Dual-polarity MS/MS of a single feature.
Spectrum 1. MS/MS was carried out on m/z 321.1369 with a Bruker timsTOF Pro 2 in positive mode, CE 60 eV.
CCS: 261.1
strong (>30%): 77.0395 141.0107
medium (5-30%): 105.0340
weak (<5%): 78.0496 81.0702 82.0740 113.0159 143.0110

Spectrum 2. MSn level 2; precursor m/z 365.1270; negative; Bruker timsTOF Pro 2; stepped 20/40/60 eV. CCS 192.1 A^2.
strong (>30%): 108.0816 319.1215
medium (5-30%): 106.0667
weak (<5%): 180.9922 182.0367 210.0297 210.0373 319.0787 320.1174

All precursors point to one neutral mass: 320.1296 from 321.1369 as [M+H]+, 320.1288 from 365.1270 as [M+HCOO]-.
Formula	C17H21ClN2O2
Fragments	from the [M+H]+ precursor, 141.0107 C7H6ClO+, 105.0340 C7H5O+, 81.0702 C6H9+, 77.0395 C6H5+
Smiles	N(Cc1ccc(OCC)c(Cl)c1)C(=O)C1(C#N)CCCCC1
